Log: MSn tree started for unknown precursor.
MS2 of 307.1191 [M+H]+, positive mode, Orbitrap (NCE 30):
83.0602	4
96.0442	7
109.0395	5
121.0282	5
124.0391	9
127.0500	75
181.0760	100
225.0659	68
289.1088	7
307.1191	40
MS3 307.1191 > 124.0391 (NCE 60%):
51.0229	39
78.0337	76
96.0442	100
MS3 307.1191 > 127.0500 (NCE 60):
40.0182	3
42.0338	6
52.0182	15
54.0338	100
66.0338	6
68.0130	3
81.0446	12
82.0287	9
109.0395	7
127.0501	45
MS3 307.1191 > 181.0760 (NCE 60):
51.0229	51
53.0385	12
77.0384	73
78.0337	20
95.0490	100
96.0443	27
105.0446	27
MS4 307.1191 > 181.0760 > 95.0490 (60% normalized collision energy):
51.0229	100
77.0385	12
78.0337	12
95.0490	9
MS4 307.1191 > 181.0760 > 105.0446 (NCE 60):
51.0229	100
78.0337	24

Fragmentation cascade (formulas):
C17H15N4O2+ -(C5H6N2O2)-> C12H9N2+ -(C6H4)-> C6H5N2+
Q: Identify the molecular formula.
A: C17H14N4O2
Q: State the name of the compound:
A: N-{4-[(1-methyl-1H-imidazol-2-yl)carbonyl]phenyl}pyridine-2-carboxamide
Q: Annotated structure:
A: Cn1ccnc1C(=O)c1ccc(NC(=O)c2ccccn2)cc1
